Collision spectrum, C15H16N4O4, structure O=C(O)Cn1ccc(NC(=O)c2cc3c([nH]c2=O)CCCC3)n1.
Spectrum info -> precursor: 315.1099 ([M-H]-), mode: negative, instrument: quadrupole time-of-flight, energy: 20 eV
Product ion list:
- [191.083,100] [C10H11N2O2-]
- [271.120,99] [C14H15N4O2-]
- [253.109,22] [C14H13N4O-]
- [269.104,20] [C14H13N4O2-]
- [216.077,20]
- [315.110,11] [C15H15N4O4-]
- [203.083,7]
- [173.072,4] [C10H9N2O-]
- [226.098,3]
- [148.077,3] [C9H10NO-]
- [257.104,2] [C13H13N4O2-]
Ion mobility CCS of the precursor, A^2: 189.3
